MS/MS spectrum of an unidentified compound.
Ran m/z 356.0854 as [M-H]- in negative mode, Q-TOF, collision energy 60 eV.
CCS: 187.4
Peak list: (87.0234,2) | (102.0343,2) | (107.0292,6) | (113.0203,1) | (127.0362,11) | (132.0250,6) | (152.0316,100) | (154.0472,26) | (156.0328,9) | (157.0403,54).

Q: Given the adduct [M-H]-, what is the neutral mass? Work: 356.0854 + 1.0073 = 357.0927 Da.
Mass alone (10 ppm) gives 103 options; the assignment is C18H13F2N3O3, error +0.5 ppm, RDBE 13.
Fragment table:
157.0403 C9H5N2O-, loss of C9H7F2NO2
156.0328 C9H4N2O-, loss of C9H8F2NO2
154.0472 C8H6F2N-, loss of C10H6N2O3
152.0316 C8H4F2N-, loss of C10H8N2O3
132.0250 C8H3FN-, loss of C10H9FN2O3
127.0362 C7H5F2-, loss of C11H7N3O3
107.0292 C7H4F-, loss of C11H8FN3O3
Structure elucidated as O=C(Cn1c(=O)[nH]c2ccccc2c1=O)N1CCc2c(F)cc(F)cc21; its formula is C18H13F2N3O3.
